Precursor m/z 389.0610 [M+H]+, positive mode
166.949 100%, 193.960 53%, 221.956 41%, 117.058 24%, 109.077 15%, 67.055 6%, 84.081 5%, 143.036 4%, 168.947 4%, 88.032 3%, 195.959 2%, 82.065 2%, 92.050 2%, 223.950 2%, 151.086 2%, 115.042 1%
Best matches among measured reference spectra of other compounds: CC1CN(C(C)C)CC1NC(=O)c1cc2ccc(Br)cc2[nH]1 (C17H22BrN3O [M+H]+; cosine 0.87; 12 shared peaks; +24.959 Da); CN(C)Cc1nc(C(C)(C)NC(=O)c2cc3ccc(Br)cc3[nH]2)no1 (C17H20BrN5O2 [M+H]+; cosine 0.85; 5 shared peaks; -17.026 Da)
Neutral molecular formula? C17H17BrN4O2
Neutral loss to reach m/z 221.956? C8H13N3O
Which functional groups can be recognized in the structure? amide, benzene ring, indole, aryl bromide
Structure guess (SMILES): Cc1nc(C2(NC(=O)c3cc4ccc(Br)cc4[nH]3)CCCC2)no1
MS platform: Bruker timsTOF Pro 2
Energy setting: 60 eV
CCS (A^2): 186.6
